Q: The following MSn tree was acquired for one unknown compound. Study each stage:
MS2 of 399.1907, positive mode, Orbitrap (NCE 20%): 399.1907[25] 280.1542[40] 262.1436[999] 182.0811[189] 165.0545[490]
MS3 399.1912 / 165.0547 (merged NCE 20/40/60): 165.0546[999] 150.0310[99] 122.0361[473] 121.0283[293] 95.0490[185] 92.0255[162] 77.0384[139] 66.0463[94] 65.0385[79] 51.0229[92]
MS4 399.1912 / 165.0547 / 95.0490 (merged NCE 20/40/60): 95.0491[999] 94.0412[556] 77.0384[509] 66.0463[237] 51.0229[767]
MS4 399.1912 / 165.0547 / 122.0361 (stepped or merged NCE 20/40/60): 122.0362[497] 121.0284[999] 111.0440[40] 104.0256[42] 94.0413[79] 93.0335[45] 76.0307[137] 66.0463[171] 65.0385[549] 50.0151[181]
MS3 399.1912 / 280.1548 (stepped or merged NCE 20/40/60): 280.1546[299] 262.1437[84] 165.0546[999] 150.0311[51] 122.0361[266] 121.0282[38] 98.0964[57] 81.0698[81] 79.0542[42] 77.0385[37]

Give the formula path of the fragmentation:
C22H27N2O5+, minus C13H18N2O2 gives C9H9O3+, minus C3H2O2 gives C6H7O+
C22H27N2O5+, minus C13H18N2O2 gives C9H9O3+, minus C2H3O gives C7H6O2+
C22H27N2O5+, minus C7H5NO gives C15H22NO4+
adduct: [M+H]+
formula: C22H26N2O5
smiles: COc1cccc(C(=O)NC2CCCC(OC(=O)Nc3ccccc3)C2)c1OC
